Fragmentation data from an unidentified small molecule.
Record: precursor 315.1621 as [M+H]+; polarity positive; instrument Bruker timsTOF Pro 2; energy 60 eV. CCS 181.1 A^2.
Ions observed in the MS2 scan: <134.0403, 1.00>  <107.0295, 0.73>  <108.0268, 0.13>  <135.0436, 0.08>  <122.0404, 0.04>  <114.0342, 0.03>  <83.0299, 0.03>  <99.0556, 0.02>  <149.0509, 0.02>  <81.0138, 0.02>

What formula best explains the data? C17H19FN4O. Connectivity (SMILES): Cn1cc(OC2CCCC2NCc2ccc(C#N)c(F)c2)cn1.
